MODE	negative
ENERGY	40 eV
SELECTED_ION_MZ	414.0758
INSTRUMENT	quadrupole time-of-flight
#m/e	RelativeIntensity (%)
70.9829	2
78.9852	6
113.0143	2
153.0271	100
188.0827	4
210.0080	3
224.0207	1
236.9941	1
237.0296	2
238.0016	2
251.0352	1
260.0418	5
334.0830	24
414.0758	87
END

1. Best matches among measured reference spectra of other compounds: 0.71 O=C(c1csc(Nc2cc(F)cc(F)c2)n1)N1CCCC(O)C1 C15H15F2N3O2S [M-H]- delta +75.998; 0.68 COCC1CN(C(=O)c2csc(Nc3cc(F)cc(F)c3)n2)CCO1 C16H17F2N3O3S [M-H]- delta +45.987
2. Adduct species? [M-H]-
3. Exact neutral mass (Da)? 415.0836
4. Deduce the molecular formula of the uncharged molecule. C17H19F2N3O3S2
5. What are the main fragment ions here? 334.0830 C16H14F2N3OS-; 78.9852 CH3O2S-
6. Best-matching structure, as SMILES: CS(=O)(=O)CC1CCN(C(=O)c2csc(Nc3cc(F)cc(F)c3)n2)CC1
